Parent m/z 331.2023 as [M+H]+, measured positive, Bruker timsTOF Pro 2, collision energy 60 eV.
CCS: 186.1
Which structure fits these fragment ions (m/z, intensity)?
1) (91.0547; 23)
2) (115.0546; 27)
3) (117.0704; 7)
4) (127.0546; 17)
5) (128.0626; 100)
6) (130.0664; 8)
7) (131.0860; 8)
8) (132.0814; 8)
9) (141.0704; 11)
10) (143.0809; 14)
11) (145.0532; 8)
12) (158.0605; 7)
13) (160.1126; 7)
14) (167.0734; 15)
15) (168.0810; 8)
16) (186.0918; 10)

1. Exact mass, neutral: 330.1943
2. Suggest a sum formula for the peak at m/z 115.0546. C9H7+
3. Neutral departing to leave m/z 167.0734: C7H18NO3
4. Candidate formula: C19H26N2O3
5. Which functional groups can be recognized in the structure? methoxy, urea, benzene ring
6. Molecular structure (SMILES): COC1(CNC(=O)N2CCC=C(c3ccccc3)C2)CCOCC1
